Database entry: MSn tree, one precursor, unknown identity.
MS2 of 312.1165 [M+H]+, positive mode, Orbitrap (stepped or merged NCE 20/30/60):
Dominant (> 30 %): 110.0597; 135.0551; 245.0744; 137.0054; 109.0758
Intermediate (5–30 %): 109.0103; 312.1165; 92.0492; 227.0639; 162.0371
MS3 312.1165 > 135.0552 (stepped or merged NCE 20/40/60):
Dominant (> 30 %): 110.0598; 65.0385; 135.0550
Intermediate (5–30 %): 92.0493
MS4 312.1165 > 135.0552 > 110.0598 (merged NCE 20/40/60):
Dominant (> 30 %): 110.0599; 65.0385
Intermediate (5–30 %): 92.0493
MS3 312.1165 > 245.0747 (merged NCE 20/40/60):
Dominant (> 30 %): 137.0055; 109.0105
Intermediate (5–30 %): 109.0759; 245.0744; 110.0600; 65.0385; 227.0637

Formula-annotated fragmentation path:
C17H18N3OS+ -(C10H11NS)-> C7H7N2O+
C17H18N3OS+ -(C4H5N)-> C13H13N2OS+
What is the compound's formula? C17H17N3OS. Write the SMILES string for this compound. O=C(CC(c1ccsc1)n1cccc1)NCc1ccccn1. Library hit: EiM08-39258.
